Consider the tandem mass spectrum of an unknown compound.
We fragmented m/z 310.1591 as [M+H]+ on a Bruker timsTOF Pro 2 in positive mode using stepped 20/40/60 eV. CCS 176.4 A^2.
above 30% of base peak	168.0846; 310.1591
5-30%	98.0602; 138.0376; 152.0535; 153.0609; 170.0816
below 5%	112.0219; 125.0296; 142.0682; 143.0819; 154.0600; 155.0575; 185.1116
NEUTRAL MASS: 309.1511
PRECURSOR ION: C15H24N3O2S+
FRAGMENTS: 168.0846 C9H14NS+; 153.0609 C8H11NS+; 152.0535 C8H10NS+; 138.0376 C7H8NS+; 112.0219 C5H6NS+; 98.0602 C5H8NO+
FORMULA: C15H23N3O2S
RDBE: 6
SMILES: CC(NC(=O)C1CCCC(=O)N1)c1nc(C(C)(C)C)cs1
NAME: (2R)-N-[1-(4-tert-butyl-1,3-thiazol-2-yl)ethyl]-6-oxopiperidine-2-carboxamide
